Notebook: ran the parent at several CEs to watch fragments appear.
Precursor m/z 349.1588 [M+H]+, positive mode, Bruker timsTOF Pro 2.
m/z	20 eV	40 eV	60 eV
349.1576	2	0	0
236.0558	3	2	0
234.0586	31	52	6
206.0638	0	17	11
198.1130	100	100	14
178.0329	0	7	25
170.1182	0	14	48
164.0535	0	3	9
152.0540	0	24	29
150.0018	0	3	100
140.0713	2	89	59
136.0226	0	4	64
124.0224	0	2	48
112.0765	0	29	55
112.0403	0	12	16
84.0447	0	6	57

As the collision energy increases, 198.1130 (C10H16NO3+) gives way to 150.0018 (C7H4NOS+) as the dominant ion.
Fragments: 234.0586 C12H12NO2S+; 206.0638 C11H12NOS+; 198.1130 C10H16NO3+; 178.0329 C9H8NOS+; 170.1182 C9H16NO2+; 152.0540 C8H10NS+; 150.0018 C7H4NOS+; 140.0713 C7H10NO2+
Formula: C18H24N2O3S
Smiles: CC1CN(C(=O)CCC(=O)N2CCSc3ccccc32)C(C)CO1
